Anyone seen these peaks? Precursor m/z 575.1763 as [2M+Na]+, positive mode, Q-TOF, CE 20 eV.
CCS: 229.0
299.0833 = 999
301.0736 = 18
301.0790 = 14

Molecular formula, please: C14H16N2O2S
